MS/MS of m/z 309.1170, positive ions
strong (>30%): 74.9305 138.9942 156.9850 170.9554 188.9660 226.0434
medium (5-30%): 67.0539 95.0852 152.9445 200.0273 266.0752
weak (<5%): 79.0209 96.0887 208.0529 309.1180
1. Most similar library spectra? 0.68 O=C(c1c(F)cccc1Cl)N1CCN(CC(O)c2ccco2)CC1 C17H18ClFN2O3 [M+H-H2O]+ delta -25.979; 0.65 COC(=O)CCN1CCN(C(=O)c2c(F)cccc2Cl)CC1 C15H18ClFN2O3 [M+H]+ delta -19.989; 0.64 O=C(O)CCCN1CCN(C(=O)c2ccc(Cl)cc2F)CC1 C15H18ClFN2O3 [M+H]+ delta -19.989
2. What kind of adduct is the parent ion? [M+H-H2O]+
3. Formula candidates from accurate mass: C17H24ClO2P (+0.1 ppm), C13H23FO6S (+1.1 ppm), C16H20ClFN2O2 (+1.7 ppm), C12H18F4N4S (+4.5 ppm); 24 CHNOPSFCl formulas within 5 ppm
4. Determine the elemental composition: C16H20ClFN2O2
5. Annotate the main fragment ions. 266.0752 C14H14ClFNO+, 226.0434 C11H10ClFNO+, 208.0529 C11H11ClNO+, 200.0273 C9H8ClFNO+, 156.9850 C7H3ClFO+, 95.0852 C7H11+, 67.0539 C5H7+
6. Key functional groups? amide; alcohol; tertiary amine; benzene ring; piperazine; aryl fluoride; aryl chloride
7. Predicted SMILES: O=C(c1c(F)cccc1Cl)N1CCN(CC(O)C2CC2)CC1
8. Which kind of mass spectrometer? Orbitrap ID-X
9. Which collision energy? NCE 45
